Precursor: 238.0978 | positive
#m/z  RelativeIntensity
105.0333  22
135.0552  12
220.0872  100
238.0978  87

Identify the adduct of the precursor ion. [M+H]+
What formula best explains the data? C14H11N3O
To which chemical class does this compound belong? Organoheterocyclic compounds > Pyrrolopyridines
What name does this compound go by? OAC1
Annotated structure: O=C(Nc1cc2cc[nH]c2cn1)c1ccccc1
Instrument: Orbitrap ID-X
Which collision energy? 20% (normalized)
